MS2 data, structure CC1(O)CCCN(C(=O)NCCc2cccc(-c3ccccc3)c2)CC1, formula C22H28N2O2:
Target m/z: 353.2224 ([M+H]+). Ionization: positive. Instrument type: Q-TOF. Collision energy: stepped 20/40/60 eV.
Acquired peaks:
abundant [above 30% of base peak]:
112.113	335.212
less abundant [5-30%]:
70.066	83.086	95.086	138.092	156.102	353.223
CCS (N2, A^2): 179.3
